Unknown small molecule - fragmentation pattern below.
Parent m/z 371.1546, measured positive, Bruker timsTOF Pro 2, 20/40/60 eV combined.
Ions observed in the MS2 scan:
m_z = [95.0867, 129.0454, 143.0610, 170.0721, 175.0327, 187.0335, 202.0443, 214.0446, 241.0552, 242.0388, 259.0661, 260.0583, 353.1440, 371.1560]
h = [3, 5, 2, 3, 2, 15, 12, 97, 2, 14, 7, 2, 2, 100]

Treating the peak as [M+H]+ leaves a neutral of 371.1546 - 1.0073 = 370.1473 Da.
91 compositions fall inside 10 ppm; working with C19H22N4O2S (+2.6 ppm; RDBE 11).
MS2 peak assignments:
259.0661 C12H11N4OS+, loss of C7H12O
242.0388 C12H8N3OS+, loss of C7H15NO
214.0446 C11H8N3S+, loss of C8H15NO2
202.0443 C10H8N3S+, loss of C9H15NO2
129.0454 C8H5N2+, loss of C11H18N2O2S
Substructures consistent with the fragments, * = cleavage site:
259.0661 *NC(=O)Cn1c(-c2cscn2)nc2ccccc21
242.0388 *C(=O)Cn1c(-c2cscn2)nc2ccccc21
214.0446 *Cn1c(-c2cscn2)nc2ccccc21
202.0443 *n1c(-c2cscn2)nc2ccccc21
Identified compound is N-[2-(hydroxymethyl)cyclohexyl]-2-[2-(1,3-thiazol-4-yl)-1H-1,3-benzodiazol-1-yl]acetamide; C19H22N4O2S; O=C(Cn1c(-c2cscn2)nc2ccccc21)NC1CCCCC1CO
